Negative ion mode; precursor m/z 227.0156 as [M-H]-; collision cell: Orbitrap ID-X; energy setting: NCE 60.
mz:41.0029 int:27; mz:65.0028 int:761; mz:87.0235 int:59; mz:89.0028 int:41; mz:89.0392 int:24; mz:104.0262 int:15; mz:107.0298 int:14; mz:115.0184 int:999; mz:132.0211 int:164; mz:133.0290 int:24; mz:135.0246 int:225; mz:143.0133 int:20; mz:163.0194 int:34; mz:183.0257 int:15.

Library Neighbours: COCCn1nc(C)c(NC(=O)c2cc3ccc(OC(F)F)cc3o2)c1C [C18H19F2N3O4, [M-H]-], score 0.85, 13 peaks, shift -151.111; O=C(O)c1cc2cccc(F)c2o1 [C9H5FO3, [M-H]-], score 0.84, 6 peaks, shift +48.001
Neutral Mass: 228.0234
Formula: C10H6F2O4
Fragments: 163.0194 C9H4FO2-; 135.0246 C8H4FO-; 132.0211 C8H4O2-; 115.0184 C8H3O-; 87.0235 C7H3-
Smiles: c1(C(=O)O)cc2ccc(OC(F)F)cc2o1
